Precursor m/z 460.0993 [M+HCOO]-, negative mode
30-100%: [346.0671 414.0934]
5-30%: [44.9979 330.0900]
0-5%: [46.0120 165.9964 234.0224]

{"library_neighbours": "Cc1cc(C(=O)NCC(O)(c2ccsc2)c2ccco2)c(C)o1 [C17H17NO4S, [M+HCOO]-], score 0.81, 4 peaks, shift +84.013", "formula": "C22H22ClNO3S", "fragments": "414.0934 C22H21ClNO3S-, 346.0671 C18H17ClNO2S-, 330.0900 C18H17ClNO3-", "neutral_losses": "CH2O2 (formic acid from the adduct) to 414.0934", "smiles": "O=C(NCC(O)(c1ccsc1)c1ccco1)C1(c2ccc(Cl)cc2)CCCC1", "instrument": "Orbitrap ID-X", "collision_energy": "NCE 20"}
